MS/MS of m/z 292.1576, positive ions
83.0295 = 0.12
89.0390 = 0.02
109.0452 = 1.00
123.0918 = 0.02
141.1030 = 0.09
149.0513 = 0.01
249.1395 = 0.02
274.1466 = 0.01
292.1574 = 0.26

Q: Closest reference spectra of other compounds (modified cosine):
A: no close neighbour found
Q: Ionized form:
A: [M+H]+
Q: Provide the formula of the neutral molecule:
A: C14H18FN5O
Q: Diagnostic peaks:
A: 109.0452 = fluorobenzyl
Q: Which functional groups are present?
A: alcohol, benzene ring, piperidine, aryl fluoride
Q: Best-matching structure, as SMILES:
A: C1CC(CO)CCN1c1nnnn1Cc1ccccc1F
Q: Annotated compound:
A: (1-{1-[(2-fluorophenyl)methyl]-1H-1,2,3,4-tetrazol-5-yl}piperidin-4-yl)methanol
Q: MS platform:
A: Bruker timsTOF Pro 2
Q: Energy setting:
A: stepped 20/40/60 eV
Q: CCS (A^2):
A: 163.4
